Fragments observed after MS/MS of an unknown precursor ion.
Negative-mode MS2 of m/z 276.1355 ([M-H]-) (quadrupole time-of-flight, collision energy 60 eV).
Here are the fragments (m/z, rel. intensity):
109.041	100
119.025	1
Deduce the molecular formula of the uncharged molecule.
C14H19N3O3
Structure, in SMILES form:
O=C(CNC(=O)C1CCCCC1)Nc1ncccc1O
Proposed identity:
2-(cyclohexylformamido)-N-(3-hydroxypyridin-2-yl)acetamide
